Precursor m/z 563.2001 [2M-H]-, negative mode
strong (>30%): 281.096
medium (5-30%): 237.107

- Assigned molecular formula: C13H18N2O3S
- Fragment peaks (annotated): 281.096 C13H17N2O3S-; 237.107 C12H17N2OS-
- Ring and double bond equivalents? 6
- Enter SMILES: CC1CCCC(C(=O)NCc2nc(C(=O)O)cs2)C1
- Instrument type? Bruker timsTOF Pro 2
- Energy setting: 20 eV
- Collision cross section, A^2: 233.5
